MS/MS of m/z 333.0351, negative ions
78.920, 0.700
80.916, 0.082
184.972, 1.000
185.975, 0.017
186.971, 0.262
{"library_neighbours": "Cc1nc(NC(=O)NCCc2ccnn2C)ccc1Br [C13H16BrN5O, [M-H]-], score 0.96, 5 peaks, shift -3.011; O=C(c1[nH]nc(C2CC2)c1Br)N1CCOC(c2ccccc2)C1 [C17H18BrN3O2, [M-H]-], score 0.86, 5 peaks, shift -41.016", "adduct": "[M-H]-", "formula": "C14H15BrN4O", "fragments": "184.972 C6H6BrN2-; 78.920 Br-", "smiles": "Cc1nc(NC(=O)NCCc2cccnc2)ccc1Br", "instrument": "Bruker timsTOF Pro 2", "collision_energy": "stepped 20/40/60 eV", "ccs": "172.3"}
